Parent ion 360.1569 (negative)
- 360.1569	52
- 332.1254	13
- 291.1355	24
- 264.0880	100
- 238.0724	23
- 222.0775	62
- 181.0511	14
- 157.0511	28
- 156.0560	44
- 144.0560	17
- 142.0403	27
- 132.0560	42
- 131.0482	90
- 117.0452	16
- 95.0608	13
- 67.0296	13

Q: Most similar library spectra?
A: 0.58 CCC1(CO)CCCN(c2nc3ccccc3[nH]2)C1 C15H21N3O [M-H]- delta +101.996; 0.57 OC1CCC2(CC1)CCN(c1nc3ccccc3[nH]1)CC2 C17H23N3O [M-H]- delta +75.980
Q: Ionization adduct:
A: [M-H]-
Q: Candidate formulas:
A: C19H19N7O (-2.6 ppm), C21H22F3NO (-3.2 ppm), C13H23F4N3O4 (+4.7 ppm); 32 CHNOPSFCl formulas within 5 ppm
Q: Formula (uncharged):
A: C19H19N7O
Q: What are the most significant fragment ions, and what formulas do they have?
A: 291.1355 C16H15N6-; 264.0880 C14H10N5O-; 222.0775 C12H8N5-; 132.0560 C7H6N3-; 131.0482 C7H5N3-
Q: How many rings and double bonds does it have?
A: 14
Q: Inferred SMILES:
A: CCn1cc(C2CC(=O)Nc3c2c(C)nn3-c2nc3ccccc3[nH]2)cn1
Q: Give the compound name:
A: 1-(1H-1,3-BENZODIAZOL-2-YL)-4-(1-ETHYL-1H-PYRAZOL-4-YL)-3-METHYL-1H,4H,5H,6H,7H-PYRAZOLO[3,4-B]PYRIDIN-6-ONE
Q: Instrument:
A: Orbitrap ID-X
Q: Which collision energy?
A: NCE 60%
